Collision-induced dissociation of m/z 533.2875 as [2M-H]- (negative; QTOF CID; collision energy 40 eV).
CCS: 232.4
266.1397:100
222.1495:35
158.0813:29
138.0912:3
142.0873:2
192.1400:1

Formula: C14H21NO4
Fragments: 266.1397 C14H20NO4-, 222.1495 C13H20NO2-, 158.0813 C7H12NO3-, 138.0912 C8H12NO-
Smiles: C1COCCC1N(CC(=O)O)C(=O)C1CC=CCC1
